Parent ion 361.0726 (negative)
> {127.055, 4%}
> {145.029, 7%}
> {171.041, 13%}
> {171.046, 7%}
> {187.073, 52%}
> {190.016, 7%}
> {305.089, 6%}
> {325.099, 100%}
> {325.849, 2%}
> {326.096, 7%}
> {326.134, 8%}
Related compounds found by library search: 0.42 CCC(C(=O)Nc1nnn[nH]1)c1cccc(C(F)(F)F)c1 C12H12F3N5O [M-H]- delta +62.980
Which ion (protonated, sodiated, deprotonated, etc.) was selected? [M+Cl]-
Exact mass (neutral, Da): 326.1042
Candidate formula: C16H14F4N2O
Determine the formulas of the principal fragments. 325.099 C16H13F4N2O-; 305.089 C16H12F3N2O-; 187.073 C10H10F3-; 127.055 C10H7-
Which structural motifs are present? amide, benzene ring, pyridine, trifluoromethyl, aryl fluoride
Canonical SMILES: C(CC)(C(=O)Nc1ccncc1F)c1cccc(C(F)(F)F)c1
Which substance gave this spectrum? N-(3-fluoropyridin-4-yl)-2-[3-(trifluoromethyl)phenyl]butanamide
MS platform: Bruker timsTOF Pro 2
Collision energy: 20/40/60 eV combined
CCS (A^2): 180.8
